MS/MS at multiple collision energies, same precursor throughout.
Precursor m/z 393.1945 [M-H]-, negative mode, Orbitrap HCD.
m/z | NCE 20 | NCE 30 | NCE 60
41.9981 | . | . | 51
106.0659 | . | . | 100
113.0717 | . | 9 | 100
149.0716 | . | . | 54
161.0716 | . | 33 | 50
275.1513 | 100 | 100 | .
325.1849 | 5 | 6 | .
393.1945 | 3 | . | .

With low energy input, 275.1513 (C14H19N4O2-) is the prominent product ion; with high energy input, 113.0717 (C5H9N2O-) is.
FORMULA	C22H26N4O3
SMILES	O=C(CCNC(=O)C1CCCN1C(=O)Cc1ccccc1)NCc1cccnc1
